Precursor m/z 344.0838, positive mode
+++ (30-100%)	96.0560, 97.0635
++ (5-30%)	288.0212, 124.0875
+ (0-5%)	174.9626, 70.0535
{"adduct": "[M+H]+", "formula": "C14H18ClN3O3S", "fragments": "288.0212 C10H11ClN3O3S+, 174.9626 C6H4ClO2S+, 124.0875 C6H10N3+, 96.0560 C4H6N3+", "smiles": "CCC(C)n1ncc(NS(=O)(=O)c2ccc(Cl)c(O)c2)c1C", "instrument": "Bruker timsTOF Pro 2", "collision_energy": "40 eV", "ccs": "178.6"}
